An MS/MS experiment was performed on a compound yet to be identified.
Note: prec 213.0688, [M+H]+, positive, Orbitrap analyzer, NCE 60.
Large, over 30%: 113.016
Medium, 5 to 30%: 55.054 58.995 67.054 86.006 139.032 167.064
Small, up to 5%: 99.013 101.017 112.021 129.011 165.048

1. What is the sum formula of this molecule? C9H12N2O2S
2. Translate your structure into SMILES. O=C(O)C1CCN(c2nccs2)CC1
